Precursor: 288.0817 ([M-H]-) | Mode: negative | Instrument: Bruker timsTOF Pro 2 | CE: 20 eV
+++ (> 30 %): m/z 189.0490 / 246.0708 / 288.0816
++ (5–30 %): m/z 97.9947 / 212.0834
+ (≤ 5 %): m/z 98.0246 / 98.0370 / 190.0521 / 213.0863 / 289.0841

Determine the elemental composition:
C14H15N3O2S
Fragment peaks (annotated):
246.0708 C12H12N3OS-; 189.0490 C10H9N2S-; 98.0246 C4H4NO2-; 97.9947 C3H2N2S-
Functional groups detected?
amide; benzene ring; thiazole
Identify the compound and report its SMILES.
CC(=O)NCC(=O)Nc1nc(Cc2ccccc2)cs1
